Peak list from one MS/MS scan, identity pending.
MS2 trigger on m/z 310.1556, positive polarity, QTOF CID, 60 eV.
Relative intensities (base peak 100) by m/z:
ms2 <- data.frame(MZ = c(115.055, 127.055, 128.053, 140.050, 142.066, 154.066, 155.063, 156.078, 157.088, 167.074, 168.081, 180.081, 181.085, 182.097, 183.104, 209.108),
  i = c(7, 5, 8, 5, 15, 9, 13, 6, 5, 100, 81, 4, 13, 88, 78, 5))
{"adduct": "[M+H]+", "formula": "C18H19N3O2", "smiles": "COCCc1noc(-c2cc(C3CC3)nc3ccc(C)cc23)n1"}
